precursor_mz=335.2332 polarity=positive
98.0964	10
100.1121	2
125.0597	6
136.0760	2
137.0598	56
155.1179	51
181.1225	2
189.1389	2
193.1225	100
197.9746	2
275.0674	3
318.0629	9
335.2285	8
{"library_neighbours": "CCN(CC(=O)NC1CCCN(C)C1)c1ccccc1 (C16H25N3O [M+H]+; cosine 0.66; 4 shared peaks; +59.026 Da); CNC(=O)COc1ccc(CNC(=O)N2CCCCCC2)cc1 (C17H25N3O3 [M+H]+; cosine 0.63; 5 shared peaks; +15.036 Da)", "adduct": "[M+H]+", "candidate_formulas": "C19H30N2O3 (+0.8 ppm), C12H30N8OS (-1.2 ppm), C14H31ClN6O (+3.4 ppm); 8 CHNOPSFCl formulas within 5 ppm", "formula": "C19H30N2O3", "smiles": "C1CCCC(NC(=O)NCc2ccc(OCCCC)c(OC)c2)C1", "instrument": "Orbitrap ID-X", "collision_energy": "NCE 20"}
